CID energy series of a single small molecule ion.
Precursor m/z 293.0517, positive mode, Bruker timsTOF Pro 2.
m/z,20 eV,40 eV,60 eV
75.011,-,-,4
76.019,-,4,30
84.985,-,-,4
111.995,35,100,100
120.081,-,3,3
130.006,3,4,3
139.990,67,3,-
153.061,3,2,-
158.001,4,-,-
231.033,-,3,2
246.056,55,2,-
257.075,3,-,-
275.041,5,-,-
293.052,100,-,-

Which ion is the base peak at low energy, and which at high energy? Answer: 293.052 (C14H14ClN2OS+) and 111.995 (C5H3ClN+), respectively.
1. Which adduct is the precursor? [M+H]+
2. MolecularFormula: C14H13ClN2OS
3. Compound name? 4-chloro-N-methyl-N-[3-(methylsulfanyl)phenyl]pyridine-2-carboxamide
4. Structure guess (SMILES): c1ccc(SC)cc1N(C)C(=O)c1cc(Cl)ccn1
